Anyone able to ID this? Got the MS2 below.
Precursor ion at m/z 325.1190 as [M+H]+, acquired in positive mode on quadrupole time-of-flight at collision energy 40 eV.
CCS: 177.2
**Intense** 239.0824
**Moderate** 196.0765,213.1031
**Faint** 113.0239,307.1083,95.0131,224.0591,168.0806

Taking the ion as [M+H]+, the neutral mass is 325.1190 - 1.0073 = 324.1117 Da.
With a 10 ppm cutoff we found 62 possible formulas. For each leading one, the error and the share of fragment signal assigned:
C11H16N8O2S +0.1 ppm, 100%
C15H17FN2O5 -1.3 ppm, 100%
C18H16N2O4 +2.2 ppm, 100%
C10H20N4O6S +4.2 ppm, 100%
C12H17N6O3P +5.4 ppm, 100%
Tie-break: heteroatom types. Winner C18H16N2O4 (+2.2 ppm, RDBE 12); runner-up C11H16N8O2S needs more element kinds.
Interpreting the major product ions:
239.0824 C14H11N2O2+, loss of C4H6O2
213.1031 C13H13N2O+, loss of C5H4O3
196.0765 C13H10NO+, loss of C5H7NO3
The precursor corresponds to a C18H16N2O4 species with structure O=C(O)C1(C(=O)Nc2cccc(-c3ccc4c(c3)CCO4)n2)CC1.
